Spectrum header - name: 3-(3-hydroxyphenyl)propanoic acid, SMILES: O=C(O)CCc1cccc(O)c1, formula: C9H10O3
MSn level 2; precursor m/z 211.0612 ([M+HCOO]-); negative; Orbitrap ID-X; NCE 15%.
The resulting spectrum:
30-100%: 165.0556
5-30%: 44.9978 / 119.0501
0-5%: 121.0656
